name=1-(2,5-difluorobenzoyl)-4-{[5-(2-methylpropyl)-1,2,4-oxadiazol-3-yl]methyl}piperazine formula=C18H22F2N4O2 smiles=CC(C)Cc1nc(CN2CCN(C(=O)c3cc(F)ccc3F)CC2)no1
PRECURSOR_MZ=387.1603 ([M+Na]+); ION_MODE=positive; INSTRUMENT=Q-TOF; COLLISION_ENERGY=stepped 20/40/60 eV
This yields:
> (141.0153) 535 C7H3F2O+
> (184.0572) 118 C9H8F2NO+
> (210.0638) 29
> (210.0716) 150
> (239.0994) 999 C12H13F2N2O+
> (303.0963) 28
> (303.1044) 64
> (387.1597) 179 C18H22F2N4NaO2+
CCS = 188.0
